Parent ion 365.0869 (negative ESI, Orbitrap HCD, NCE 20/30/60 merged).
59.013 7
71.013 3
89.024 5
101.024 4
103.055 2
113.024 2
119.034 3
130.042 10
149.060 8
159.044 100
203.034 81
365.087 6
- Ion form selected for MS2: [M-H]-
- Possible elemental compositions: C18H19FO5S (+1.2 ppm), C11H11FN10O4 (-1.9 ppm), C17H18O9 (-2.5 ppm), C13H14F4N4O4 (-2.6 ppm), C18H22O4S2 (-4.8 ppm); 74 CHNOPSFCl formulas within 5 ppm
- Molecular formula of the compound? C17H18O9
- Key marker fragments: 59.013 = acetate or sugar cross-ring ion
- Structural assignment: O=C(O)C=Cc1cc2ccoc2cc1OC1OC(CO)C(O)C(O)C1O
- Give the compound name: Psoralenoside
- Which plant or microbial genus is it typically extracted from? Cullen
